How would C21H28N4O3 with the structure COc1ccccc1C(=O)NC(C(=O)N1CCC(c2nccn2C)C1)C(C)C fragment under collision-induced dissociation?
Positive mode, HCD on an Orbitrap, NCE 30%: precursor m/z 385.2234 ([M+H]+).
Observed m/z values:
+++ over 30%: 135.0441 [C8H7O2+] 152.1182 [C8H14N3+]. ++ 5 to 30%: 206.1179 [C12H16NO2+]. + up to 5%: 175.0506 [C9H7N2O2+] 234.1130 [C13H16NO3+].
